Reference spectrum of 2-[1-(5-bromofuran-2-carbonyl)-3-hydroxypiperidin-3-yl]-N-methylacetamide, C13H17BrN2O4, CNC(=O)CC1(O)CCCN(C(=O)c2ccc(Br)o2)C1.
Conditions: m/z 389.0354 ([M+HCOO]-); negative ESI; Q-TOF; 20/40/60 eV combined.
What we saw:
(78.9197 574)
(147.0448 32)
(269.9776 837)
(343.0289 999)
CCS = 179.2
